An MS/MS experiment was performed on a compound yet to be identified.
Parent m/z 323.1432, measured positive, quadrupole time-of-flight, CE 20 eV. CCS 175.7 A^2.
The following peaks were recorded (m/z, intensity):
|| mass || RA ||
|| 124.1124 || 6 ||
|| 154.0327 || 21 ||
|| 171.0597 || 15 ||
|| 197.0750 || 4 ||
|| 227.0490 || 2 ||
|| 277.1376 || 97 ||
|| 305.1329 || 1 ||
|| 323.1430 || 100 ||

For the [M+H]+ case the neutral comes to 323.1432 - 1.0073 = 322.1359 Da.
At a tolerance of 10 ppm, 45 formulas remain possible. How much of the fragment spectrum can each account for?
C16H22N2O3S +2.5 ppm, 100%
C10H23N6O2PS +5.7 ppm, 100%
C9H19FN8O2S +7.3 ppm, 98%
Rather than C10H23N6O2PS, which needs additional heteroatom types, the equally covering C16H22N2O3S is selected (+2.5 ppm, RDBE 7).
Here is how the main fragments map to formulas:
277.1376 C15H21N2OS+, loss of formic acid (or H2O + CO) (CH2O2)
197.0750 C9H13N2OS+, loss of C7H10O2
171.0597 C7H11N2OS+, loss of C9H12O2
154.0327 C7H8NOS+, loss of C9H15NO2
124.1124 C8H14N+, loss of C8H9NO3S
Rough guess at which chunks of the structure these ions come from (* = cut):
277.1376 *C1CC2CCCCC2N1C(=O)c1csc(C(C)C)n1
171.0597 *N(*)C(=O)c1csc(C(C)C)n1
154.0327 *C(=O)c1csc(C(C)C)n1
124.1124 *C1CC2CCCCC2N1*
Structure: CC(C)c1nc(C(=O)N2C(C(=O)O)CC3CCCCC32)cs1 (C16H22N2O3S).
